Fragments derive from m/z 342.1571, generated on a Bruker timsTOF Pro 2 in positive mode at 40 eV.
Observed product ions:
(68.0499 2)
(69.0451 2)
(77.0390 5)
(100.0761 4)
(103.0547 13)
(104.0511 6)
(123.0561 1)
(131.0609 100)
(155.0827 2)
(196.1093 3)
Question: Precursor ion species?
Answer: [M+H]+
Question: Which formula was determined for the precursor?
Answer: C17H20N5O3+
Question: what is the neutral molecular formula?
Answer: C17H19N5O3
Question: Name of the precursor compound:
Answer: 2-(1H-indazol-1-yl)-1-[(2R,4R)-4-methoxy-2-(3-methyl-1,2,4-oxadiazol-5-yl)pyrrolidin-1-yl]ethan-1-one
Question: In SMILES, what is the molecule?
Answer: COC1CC(c2nc(C)no2)N(C(=O)Cn2ncc3ccccc32)C1
